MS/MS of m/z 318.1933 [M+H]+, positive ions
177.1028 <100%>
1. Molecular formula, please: C16H23N5O2
2. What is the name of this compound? 3-cyclohexyl-N-[2-(5-methyl-1,2,4-oxadiazol-3-yl)propan-2-yl]-1H-pyrazole-5-carboxamide
3. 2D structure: Cc1nc(C(C)(C)NC(=O)c2cc(C3CCCCC3)[nH]n2)no1
4. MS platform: Bruker timsTOF Pro 2
5. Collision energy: 40 eV
6. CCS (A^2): 182.8
